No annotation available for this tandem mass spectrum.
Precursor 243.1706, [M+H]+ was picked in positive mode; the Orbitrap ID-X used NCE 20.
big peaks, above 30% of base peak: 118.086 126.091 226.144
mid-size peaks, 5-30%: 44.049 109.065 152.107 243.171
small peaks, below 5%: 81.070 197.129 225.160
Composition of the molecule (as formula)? C12H22N2O3. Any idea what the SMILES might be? CCOC(=O)C(C)NC(=O)C1CCCC1CN.
